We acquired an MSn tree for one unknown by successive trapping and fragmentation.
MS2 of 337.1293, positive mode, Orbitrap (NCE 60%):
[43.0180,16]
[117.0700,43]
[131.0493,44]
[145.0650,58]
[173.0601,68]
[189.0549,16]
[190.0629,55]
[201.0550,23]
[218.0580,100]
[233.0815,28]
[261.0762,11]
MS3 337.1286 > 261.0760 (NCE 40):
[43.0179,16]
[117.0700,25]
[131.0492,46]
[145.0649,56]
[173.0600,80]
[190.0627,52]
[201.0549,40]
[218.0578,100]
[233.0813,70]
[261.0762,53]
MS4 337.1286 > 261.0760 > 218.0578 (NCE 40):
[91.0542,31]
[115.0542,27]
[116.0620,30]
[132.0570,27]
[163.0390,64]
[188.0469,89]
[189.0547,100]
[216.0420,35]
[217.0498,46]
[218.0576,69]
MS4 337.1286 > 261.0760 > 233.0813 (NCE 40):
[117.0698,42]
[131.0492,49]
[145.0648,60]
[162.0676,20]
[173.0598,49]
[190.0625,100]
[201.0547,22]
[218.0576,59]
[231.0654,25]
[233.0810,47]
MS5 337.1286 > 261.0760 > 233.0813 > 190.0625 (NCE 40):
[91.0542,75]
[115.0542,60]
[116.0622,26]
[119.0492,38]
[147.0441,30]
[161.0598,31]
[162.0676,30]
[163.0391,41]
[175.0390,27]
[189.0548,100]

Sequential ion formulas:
C17H21O7+ -(C3H8O2)-> C14H13O5+ -(C2H3O)-> C12H10O4+
C17H21O7+ -(C3H8O2)-> C14H13O5+ -(CO)-> C13H13O4+ -(C2H3O)-> C11H10O3+
1. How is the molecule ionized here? [M+H]+
2. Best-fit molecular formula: C17H20O7
3. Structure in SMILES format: COCCOCCc1c(C)c2cc(OC)c(O)c(C=O)c2oc1=O
